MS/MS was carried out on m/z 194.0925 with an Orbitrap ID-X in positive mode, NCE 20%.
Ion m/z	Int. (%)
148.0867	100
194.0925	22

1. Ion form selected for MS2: [M+H]+
2. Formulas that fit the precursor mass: C9H11N3O2 (+0.5 ppm)
3. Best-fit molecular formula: C9H11N3O2
4. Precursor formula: C9H12N3O2+
5. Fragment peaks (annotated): 148.0867 C8H10N3+
6. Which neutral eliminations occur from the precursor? CH2O2 (formic acid (or H2O + CO)) to 148.0867
7. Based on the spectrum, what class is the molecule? Organic acids and derivatives / Carboxylic acids and derivatives
8. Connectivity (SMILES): O=C(O)C1CCCN1c1ncccn1
